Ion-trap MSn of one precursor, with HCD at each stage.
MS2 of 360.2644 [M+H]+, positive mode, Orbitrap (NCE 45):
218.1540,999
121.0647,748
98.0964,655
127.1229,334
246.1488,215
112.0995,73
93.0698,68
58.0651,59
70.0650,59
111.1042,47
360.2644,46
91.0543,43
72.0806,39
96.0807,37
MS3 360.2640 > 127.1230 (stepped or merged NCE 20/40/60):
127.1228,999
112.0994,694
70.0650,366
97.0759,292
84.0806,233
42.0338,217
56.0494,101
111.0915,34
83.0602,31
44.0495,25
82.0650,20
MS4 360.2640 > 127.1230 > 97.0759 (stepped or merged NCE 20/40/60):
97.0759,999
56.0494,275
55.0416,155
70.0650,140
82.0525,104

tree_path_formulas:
C21H34N3O2+ -(C14H19NO2)-> C7H15N2+ -(C2H6)-> C5H9N2+
Question: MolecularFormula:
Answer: C21H33N3O2
Question: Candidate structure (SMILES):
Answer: Cc1ccccc1OCC(=O)N1CCC(CN2CCN(C)CC2C)CC1
